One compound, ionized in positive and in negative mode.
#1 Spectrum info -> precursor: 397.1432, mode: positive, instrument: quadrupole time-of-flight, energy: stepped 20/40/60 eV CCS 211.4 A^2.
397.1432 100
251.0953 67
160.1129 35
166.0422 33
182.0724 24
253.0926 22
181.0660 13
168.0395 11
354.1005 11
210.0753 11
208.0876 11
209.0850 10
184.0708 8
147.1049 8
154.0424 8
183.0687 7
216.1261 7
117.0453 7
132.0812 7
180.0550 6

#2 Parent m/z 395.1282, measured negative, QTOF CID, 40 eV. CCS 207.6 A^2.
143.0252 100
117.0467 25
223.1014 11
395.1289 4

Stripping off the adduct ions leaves 396.1359 from 397.1432 as [M+H]+; 396.1355 from 395.1282 as [M-H]-.
Question: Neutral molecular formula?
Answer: C21H21ClN4O2
Question: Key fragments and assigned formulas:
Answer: from the [M+H]+ precursor, 354.1005 C19H17ClN3O2+, 251.0953 C13H16ClN2O+, 182.0724 C10H13ClN+, 166.0422 C9H9ClN+, 160.1129 C11H14N+
Question: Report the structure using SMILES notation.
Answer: CCc1ccc(N2CCN(C(=O)C(=O)Nc3ccc(C#N)cc3)CC2)cc1Cl
